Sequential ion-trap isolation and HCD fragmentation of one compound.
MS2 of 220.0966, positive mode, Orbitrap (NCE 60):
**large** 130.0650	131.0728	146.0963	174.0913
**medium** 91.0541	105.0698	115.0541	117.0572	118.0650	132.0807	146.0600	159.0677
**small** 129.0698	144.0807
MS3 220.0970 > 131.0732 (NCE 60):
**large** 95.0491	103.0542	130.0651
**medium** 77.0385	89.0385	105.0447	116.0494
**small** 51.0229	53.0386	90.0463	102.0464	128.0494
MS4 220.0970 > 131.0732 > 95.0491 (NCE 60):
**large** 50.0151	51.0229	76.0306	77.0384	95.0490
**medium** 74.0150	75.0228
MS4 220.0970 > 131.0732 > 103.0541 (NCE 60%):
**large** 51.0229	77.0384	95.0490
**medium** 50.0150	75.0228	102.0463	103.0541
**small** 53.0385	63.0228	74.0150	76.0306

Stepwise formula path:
C12H14NO3+ -(C3H5O3)-> C9H9N+ -(CH2N)-> C8H7+
ADDUCT	[M+H]+
FORMULA	C12H13NO3
NAME	1,4-dimethyl-2-oxo-1,2,3,4-tetrahydroquinoline-4-carboxylic acid
SMILES	C1C(=O)N(C)c2ccccc2C1(C)C(=O)O
